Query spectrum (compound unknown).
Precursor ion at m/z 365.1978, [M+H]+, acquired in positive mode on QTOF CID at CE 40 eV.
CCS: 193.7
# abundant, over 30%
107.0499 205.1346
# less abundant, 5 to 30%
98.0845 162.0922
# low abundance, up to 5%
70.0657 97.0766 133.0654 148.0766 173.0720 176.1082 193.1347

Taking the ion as [M+H]+, the neutral mass is 365.1978 - 1.0073 = 364.1905 Da.
50 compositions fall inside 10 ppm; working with C21H24N4O2 (+1.6 ppm; RDBE 12).
Reading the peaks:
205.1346 C12H17N2O+, loss of C9H8N2O
173.0720 C10H9N2O+, loss of C11H16N2O
162.0922 C10H12NO+, loss of C11H13N3O
107.0499 C7H7O+, loss of C14H18N4O
98.0845 C5H10N2+, loss of C16H15N2O2
Fragment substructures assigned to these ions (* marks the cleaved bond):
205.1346 *CN1CCN(Cc2cccc(O)c2)CC1
173.0720 *CCc1nc2ccccc2c(=O)[nH]1
107.0499 *Cc1cccc(O)c1
Annotation: O=c1[nH]c(CCN2CCN(Cc3cccc(O)c3)CC2)nc2ccccc12, C21H24N4O2
